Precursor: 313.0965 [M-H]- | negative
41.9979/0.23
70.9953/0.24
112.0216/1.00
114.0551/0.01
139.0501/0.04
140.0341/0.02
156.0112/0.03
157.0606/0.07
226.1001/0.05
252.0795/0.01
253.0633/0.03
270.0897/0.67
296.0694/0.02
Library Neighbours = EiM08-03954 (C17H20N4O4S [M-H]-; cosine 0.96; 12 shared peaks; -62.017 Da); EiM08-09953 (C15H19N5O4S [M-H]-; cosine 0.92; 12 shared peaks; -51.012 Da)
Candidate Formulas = C10H20FN2O6P (-1.7 ppm), C16H10N8 (+3.0 ppm), C12H18N4O4S (-3.5 ppm); 27 CHNOPSFCl formulas within 5 ppm
Formula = C12H18N4O4S
Fragments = 270.0897 C11H16N3O3S-; 253.0633 C11H13N2O3S-; 226.1001 C10H16N3OS-; 157.0606 C6H9N2O3-; 139.0501 C6H7N2O2-; 112.0216 C5H6NS-; 41.9979 CNO-
Neutral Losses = CHNO (isocyanic acid) to 270.0897
Smiles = Cc1nc(C)c(C(=O)NC(CCCNC(N)=O)C(=O)O)s1
Instrument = Orbitrap ID-X
Collision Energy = NCE 30
